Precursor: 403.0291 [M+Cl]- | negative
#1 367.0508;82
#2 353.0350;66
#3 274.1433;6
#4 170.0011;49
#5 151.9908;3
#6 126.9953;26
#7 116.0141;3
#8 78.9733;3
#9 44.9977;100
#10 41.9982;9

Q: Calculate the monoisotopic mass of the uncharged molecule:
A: 368.0598
Q: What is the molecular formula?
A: C16H17ClN2O4S
Q: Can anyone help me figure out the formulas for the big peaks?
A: 367.0508 C16H16ClN2O4S-, 170.0011 C7H5ClNO2-, 151.9908 C7H3ClNO-, 126.9953 C6H4ClO-, 41.9982 CNO-
Q: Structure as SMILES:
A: C(CNC(=O)c1cc(Cl)ccc1OC)c1ccc(S(N)(=O)=O)cc1
Q: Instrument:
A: Orbitrap ID-X, MSn scans merged into one pseudo-MS2
Q: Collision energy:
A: stepped or merged NCE 15/20/40/60
